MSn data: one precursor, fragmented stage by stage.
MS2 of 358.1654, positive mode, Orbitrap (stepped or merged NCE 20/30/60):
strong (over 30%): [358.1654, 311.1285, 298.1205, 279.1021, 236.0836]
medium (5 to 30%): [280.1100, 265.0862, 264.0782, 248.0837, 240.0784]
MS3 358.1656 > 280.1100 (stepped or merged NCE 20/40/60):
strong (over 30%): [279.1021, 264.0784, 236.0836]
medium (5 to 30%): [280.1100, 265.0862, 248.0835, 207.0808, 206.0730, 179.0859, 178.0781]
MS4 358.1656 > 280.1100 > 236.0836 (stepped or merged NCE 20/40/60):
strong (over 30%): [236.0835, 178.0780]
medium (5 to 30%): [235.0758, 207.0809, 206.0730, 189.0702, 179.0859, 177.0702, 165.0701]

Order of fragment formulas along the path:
C20H24NO5+ -(C2H8NO2)-> C18H16O3+ -(C2H4O)-> C16H12O2+
1. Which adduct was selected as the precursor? [M+H]+
2. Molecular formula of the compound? C20H23NO5
3. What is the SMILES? COc1cc2c(cc1O)CC1c3c(cc(OC)c(OC)c3-2)CC[N+]1(C)[O-]
4. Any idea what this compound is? Rogersine beta-N-oxide
